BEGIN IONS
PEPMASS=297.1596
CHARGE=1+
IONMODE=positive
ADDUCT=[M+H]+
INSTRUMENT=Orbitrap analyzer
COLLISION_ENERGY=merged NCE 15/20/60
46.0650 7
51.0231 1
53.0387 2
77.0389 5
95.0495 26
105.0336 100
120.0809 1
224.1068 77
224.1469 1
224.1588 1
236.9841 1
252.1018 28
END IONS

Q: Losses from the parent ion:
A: C2H7N (dimethylamine or ethylamine) to 252.1018
Q: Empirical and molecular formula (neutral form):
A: C18H20N2O2
Q: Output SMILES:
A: CCNC(=O)C(Cc1ccccc1)NC(=O)c1ccccc1
